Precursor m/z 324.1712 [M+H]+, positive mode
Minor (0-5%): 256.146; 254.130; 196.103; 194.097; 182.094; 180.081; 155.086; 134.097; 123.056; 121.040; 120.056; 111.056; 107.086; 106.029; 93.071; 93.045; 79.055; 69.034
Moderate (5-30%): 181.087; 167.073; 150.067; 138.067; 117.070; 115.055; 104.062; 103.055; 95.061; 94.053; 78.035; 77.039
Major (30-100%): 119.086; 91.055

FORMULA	C19H21N3O2
FRAGMENTS	119.086 C9H11+, 117.070 C9H9+, 104.062 C8H8+, 103.055 C8H7+, 95.061 C5H7N2+, 94.053 C5H6N2+, 91.055 C7H7+, 78.035 C5H4N+
GROUPS	amide, benzene ring, pyridine
SMILES	Cc1cc(C)cc(CNC(=O)c2ccnc(NC(=O)C3CC3)c2)c1
NAME	2-cyclopropaneamido-N-[(3,5-dimethylphenyl)methyl]pyridine-4-carboxamide
INSTRUMENT	Bruker timsTOF Pro 2
COLLISION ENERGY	60 eV
CCS	194.1
